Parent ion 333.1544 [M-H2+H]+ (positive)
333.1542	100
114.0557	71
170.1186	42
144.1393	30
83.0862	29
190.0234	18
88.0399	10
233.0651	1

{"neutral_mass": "334.1641", "formula": "C16H22N4O4", "fragments": "114.0557 C5H8NO2+", "rdbe": "8", "groups": "ester; amide; methoxy; pyridine; pyrazole", "smiles": "COC(=O)CC(C)C(=O)NCc1c(C)nc2c(c1C)c(=O)[nH]n2C", "instrument": "Bruker timsTOF Pro 2", "collision_energy": "20 eV", "ccs": "176.7"}
